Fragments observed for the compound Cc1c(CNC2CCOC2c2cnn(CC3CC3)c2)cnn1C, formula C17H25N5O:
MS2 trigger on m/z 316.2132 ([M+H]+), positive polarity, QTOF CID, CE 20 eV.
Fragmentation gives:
316.2133, 100
109.0762, 75
262.1664, 19
135.0918, 13
163.1232, 7
220.1442, 6
194.1293, 6
151.1235, 3
97.0762, 3
236.1750, 2
